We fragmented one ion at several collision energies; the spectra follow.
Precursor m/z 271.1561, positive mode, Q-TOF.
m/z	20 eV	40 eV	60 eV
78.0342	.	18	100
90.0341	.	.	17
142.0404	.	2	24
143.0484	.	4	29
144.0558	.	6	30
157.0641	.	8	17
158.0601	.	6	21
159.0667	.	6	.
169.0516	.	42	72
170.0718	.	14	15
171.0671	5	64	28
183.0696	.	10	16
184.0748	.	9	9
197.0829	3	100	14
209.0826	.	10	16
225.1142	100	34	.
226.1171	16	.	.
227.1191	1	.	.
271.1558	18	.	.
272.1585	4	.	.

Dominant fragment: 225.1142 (C13H13N4+) at low energy, 78.0342 (C5H4N+) at high energy.
{"adduct": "[M+H]+", "fragments": "225.1142 C13H13N4+; 209.0826 C12H9N4+; 197.0829 C11H9N4+; 171.0671 C9H7N4+; 170.0718 C10H8N3+; 169.0516 C9H5N4+; 144.0558 C8H6N3+; 142.0404 C8H4N3+", "formula": "C15H18N4O", "smiles": "c1cccn2c(C#N)c(N3CCCC(OCC)C3)nc12"}
